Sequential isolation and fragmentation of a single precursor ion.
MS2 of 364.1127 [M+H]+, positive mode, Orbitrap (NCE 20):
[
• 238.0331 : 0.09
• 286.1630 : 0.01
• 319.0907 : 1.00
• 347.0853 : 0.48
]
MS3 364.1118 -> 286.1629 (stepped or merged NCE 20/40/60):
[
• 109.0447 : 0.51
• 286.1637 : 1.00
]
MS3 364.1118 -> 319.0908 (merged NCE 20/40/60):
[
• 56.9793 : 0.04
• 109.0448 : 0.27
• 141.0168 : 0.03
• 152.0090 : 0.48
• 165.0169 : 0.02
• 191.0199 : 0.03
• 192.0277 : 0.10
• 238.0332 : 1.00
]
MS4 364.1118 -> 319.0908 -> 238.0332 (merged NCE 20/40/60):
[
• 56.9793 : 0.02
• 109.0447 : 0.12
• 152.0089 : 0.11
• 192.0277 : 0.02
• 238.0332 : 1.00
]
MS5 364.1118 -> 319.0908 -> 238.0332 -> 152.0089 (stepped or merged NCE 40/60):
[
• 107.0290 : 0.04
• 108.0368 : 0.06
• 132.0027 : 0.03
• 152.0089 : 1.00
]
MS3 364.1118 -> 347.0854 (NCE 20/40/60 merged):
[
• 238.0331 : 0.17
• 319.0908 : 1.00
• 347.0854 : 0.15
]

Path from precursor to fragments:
C17H19FN3O3S+ -(CH3NO)-> C16H16FN2O2S+
C17H19FN3O3S+ -(H3N)-> C17H16FN2O3S+
{"formula": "C17H18FN3O3S", "smiles": "c1sc(Cc2ccccc2F)nc1C(=O)N1CCOC(C)C1C(N)=O"}
